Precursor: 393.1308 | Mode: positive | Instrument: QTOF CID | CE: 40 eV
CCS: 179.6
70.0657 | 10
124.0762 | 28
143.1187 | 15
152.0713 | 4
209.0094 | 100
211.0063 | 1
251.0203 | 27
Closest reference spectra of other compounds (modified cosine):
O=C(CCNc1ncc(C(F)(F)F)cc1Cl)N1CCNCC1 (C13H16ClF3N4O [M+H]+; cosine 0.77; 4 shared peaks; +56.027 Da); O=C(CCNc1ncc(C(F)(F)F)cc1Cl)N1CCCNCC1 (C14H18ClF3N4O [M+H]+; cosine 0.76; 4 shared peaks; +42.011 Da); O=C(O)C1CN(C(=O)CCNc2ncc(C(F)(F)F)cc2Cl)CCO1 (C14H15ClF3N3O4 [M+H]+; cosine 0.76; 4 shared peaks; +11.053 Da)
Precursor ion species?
[M+H]+
Formula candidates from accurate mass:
C16H20ClF3N4O2 (+2.1 ppm), C16H17FN6O5 (-2.4 ppm), C15H28Cl2F2N2OS (-8.2 ppm), C16H17F5N4O2 (-9.3 ppm); 160 CHNOPSFCl formulas within 10 ppm
Provide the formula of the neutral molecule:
C16H20ClF3N4O2
Precursor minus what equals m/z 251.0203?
C7H14N2O
Key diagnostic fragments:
70.0657 = pyrrolinium (proline/pyrrolidine immonium)
IHD?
7
Give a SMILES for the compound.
CN(C)C(=O)C1CCCN1C(=O)CCNc1ncc(C(F)(F)F)cc1Cl
